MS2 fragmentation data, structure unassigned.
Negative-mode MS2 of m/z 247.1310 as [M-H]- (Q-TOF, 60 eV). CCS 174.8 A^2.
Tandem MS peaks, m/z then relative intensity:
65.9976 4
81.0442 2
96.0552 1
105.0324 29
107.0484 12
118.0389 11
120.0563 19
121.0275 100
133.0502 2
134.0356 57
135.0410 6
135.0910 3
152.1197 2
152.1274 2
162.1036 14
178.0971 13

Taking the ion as [M-H]-, the neutral mass is 247.1310 + 1.0073 = 248.1383 Da.
At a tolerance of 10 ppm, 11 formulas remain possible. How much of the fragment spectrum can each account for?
C11H16N6O -1.1 ppm, 95%
C13H19F3O -2.1 ppm, 80%
C8H17FN6O2 -5.7 ppm, 65%
Note: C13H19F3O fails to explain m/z 135.0910, but C11H16N6O accounts for it as C8H11N2-.
C11H16N6O accounts for the largest share of fragment intensity and is selected (-1.1 ppm, RDBE 7).
With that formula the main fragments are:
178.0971 C9H12N3O-, loss of C2H3N3
162.1036 C9H12N3-, loss of C2H3N3O
134.0356 C6H4N3O-, loss of C5H11N3
120.0563 C6H6N3-, loss of C5H9N3O
Bond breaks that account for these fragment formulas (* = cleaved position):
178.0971 *C(=O)Nc1cc(CCC(C)C)n[nH]1
134.0356 *CCc1cc(NC(*)=O)[nH]n1
Our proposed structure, C(Cc1cc(NC(=O)c2c[nH]nn2)[nH]n1)C(C)C, matches the formula C11H16N6O.
